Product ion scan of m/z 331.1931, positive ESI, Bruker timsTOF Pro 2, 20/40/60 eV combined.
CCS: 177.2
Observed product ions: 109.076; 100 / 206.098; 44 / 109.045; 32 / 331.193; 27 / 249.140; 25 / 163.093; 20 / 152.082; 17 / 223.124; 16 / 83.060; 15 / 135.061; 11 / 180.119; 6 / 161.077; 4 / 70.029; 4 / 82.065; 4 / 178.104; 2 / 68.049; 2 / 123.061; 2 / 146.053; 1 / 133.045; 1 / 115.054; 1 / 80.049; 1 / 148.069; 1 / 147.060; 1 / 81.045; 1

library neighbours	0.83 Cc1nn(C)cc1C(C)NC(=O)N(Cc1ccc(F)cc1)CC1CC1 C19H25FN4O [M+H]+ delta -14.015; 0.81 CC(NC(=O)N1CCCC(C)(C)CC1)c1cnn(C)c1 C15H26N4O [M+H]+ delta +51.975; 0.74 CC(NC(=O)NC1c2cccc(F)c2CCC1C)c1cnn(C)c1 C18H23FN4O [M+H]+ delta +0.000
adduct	[M+H]+
formula	C18H23FN4O
smiles	CC(NC(=O)N1CCC(Cc2ccc(F)cc2)C1)c1cnn(C)c1
